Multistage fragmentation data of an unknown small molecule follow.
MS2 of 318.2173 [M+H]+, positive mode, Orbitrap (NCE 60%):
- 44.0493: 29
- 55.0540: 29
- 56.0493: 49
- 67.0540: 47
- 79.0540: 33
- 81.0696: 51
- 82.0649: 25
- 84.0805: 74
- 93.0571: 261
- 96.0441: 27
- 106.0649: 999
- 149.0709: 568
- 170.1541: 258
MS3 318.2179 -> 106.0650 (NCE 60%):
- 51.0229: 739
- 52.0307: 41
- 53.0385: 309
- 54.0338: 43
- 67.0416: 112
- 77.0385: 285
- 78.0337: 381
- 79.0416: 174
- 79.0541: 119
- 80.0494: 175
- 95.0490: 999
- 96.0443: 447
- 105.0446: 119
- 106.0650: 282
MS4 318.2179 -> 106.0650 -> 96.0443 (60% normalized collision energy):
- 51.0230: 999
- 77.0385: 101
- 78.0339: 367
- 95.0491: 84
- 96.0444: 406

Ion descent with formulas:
C18H28N3O2+ -(C11H20N2O2)-> C7H8N+
Anyone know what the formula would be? C18H27N3O2
Write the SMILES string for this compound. c1(CCNC(=O)N2CCC(C3CCOCC3)CC2)cccnc1
